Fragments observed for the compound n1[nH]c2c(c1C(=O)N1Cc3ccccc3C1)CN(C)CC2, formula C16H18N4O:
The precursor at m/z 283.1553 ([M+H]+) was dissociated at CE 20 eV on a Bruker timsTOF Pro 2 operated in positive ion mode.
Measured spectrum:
# Tall
164.082 [C8H10N3O+]; 240.114 [C14H14N3O+]; 283.156 [C16H19N4O+]
# Medium
118.066 [C8H8N+]; 281.140
# Short
120.081 [C8H10N+]; 123.056 [C6H7N2O+]; 166.098 [C8H12N3O+]
